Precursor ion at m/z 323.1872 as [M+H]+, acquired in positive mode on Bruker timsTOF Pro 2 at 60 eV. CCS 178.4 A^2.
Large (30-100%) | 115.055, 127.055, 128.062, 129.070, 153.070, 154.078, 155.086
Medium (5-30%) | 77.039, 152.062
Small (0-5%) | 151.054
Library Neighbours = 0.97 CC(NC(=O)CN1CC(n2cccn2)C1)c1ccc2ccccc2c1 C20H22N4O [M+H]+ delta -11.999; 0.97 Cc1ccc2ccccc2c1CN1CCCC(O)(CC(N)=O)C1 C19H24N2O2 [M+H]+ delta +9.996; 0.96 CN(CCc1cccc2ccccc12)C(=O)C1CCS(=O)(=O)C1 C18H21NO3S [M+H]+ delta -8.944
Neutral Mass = 322.1794
Formula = C19H22N4O
Fragments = 155.086 C12H11+, 154.078 C12H10+, 153.070 C12H9+
Diagnostic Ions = 77.039 = phenyl
Smiles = CC(NC(=O)CNCCn1cccn1)c1cccc2ccccc12
